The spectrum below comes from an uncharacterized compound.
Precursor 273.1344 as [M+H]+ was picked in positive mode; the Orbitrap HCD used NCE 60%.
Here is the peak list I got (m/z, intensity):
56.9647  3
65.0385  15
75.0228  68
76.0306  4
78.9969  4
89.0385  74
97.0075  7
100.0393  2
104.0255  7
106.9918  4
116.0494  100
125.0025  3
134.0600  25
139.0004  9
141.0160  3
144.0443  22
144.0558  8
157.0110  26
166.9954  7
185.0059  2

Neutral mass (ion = [M+H]+): 273.1344 - 1.0073 = 272.1271 Da.
12 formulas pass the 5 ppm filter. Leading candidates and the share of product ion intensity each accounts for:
C14H16N4O2 -0.7 ppm, 85%
C11H20ClF3N2 +1.5 ppm, 8%
C6H18ClFN8O -1.8 ppm, 32%
C9H17ClN8 +2.4 ppm, 55%
C11H17FN4O3 -4.9 ppm, 50%
m/z 100.0393 cannot arise from C9H17ClN8, but from C14H16N4O2 it is readily C4H6NO2+.
The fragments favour C14H16N4O2 (-0.7 ppm; RDBE 9).
Key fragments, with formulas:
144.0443 C9H6NO+, loss of C5H11N3O
134.0600 C8H8NO+, loss of C6H9N3O
116.0494 C8H6N+, loss of C6H11N3O2
89.0385 C7H5+, loss of C7H12N4O2
75.0228 C6H3+, loss of C8H14N4O2
These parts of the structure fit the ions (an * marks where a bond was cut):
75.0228 *c1cccc(*)c1
Everything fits COC1CCN(C(=O)c2cccc(-n3ccnn3)c2)C1, a C14H16N4O2 molecule.
